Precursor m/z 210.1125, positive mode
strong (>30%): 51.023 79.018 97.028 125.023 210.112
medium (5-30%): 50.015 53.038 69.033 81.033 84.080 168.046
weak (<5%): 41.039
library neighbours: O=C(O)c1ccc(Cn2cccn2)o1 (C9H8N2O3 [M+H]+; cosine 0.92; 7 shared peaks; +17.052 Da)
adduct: [M+H]+
formula: C11H15NO3
neutral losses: C5H11N (piperidine) to 125.023
diagnostic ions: 84.080 = tetrahydropyridinium (piperidine type)
groups: carboxylic acid; tertiary amine; piperidine; furan
smiles: O=C(O)c1ccc(CN2CCCCC2)o1
instrument: Orbitrap ID-X, MSn scans merged into one pseudo-MS2
collision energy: merged NCE 20/30/40/60
